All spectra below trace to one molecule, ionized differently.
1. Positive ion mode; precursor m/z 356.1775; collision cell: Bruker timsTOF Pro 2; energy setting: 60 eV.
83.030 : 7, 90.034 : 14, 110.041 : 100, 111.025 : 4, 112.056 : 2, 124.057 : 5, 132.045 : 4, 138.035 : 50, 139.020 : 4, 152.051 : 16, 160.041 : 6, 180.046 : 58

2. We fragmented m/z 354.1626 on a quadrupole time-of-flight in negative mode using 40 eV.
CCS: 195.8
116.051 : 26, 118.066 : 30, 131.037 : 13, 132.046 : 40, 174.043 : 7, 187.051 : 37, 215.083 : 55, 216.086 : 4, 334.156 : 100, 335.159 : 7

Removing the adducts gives 355.1702 from 356.1775 as [M+H]+; 355.1699 from 354.1626 as [M-H]-.
Question: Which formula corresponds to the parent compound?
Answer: C20H22FN3O2
Question: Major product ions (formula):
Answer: from the [M-H]- precursor, 334.156 C20H20N3O2-; 215.083 C12H11N2O2-; 187.051 C10H7N2O2-; 132.046 C8H6NO-; 118.066 C8H8N-
Question: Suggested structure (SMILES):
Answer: CC(=O)Nc1cc(C(=O)NCC(C)N2CCc3ccccc32)ccc1F
